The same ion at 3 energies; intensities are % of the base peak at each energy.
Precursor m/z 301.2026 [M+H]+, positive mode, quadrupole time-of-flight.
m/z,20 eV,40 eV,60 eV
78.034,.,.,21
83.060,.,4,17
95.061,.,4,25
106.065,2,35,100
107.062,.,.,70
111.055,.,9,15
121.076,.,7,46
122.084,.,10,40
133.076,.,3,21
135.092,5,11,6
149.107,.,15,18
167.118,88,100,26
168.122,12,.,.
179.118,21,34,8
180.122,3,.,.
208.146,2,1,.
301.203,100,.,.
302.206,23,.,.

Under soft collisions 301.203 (C17H25N4O+) leads; under hard collisions 106.065 (C7H8N+) leads.
Label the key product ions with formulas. 179.118 C10H15N2O+, 167.118 C9H15N2O+, 149.107 C9H13N2+, 135.092 C8H11N2+, 133.076 C8H9N2+, 122.084 C7H10N2+, 121.076 C7H9N2+, 111.055 C5H7N2O+
Formula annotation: C17H24N4O
Connectivity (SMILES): Cn1ccnc1C1OCCCC1CNCCc1cccnc1
